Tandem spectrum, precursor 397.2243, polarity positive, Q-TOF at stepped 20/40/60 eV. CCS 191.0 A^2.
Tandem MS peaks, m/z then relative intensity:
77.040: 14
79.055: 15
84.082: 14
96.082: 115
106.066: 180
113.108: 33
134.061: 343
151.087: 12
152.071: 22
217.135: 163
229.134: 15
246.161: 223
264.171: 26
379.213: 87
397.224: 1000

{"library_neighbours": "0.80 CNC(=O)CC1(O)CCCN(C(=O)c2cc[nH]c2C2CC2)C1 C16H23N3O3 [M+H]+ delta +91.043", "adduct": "[M+H]+", "candidate_formulas": "C16H34Cl2N6O (-0.2 ppm), C22H28N4O3 (+2.2 ppm), C16H29N8O2P (+4.8 ppm), C12H29ClF4N8 (+7.7 ppm), C27H28N2O (-7.9 ppm); 63 CHNOPSFCl formulas within 10 ppm", "formula": "C22H28N4O3", "neutral_losses": "H2O (water) to 379.213", "smiles": "Cc1ccncc1CC(=O)NCC1(O)CCN(C(=O)Cc2cnccc2C)CC1"}
